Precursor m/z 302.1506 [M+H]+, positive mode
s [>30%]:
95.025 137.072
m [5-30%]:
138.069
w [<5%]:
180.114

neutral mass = 301.1426
candidate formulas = C16H19N3O3 (+2.3 ppm), C13H26ClF2NS (-3.1 ppm), C14H16FN7 (-6.0 ppm); 30 CHNOPSFCl formulas within 10 ppm
formula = C16H19N3O3
fragments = 137.072 C7H9N2O+, 95.025 C4H3N2O+
name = 4-[1-(propan-2-yl)-1H-pyrazole-4-carbonyl]-2,3,4,5-tetrahydro-1,4-benzoxazepin-8-ol
smiles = CC(C)n1cc(C(=O)N2CCOc3cc(O)ccc3C2)cn1
instrument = Bruker timsTOF Pro 2
collision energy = 40 eV
ccs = 171.0
